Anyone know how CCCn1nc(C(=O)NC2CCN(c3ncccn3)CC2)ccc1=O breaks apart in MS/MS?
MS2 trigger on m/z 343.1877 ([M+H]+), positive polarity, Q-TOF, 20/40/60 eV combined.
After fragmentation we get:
79.0292 ... 126; 81.0448 ... 49; 95.0128 ... 23; 96.0559 ... 42; 106.0401 ... 44; 107.0605 ... 21; 108.0560 ... 948; 120.0562 ... 25; 133.0669 ... 27; 134.0718 ... 538; 147.0790 ... 24; 160.0871 ... 31; 162.1034 ... 999; 165.0663 ... 44; 343.1882 ... 735
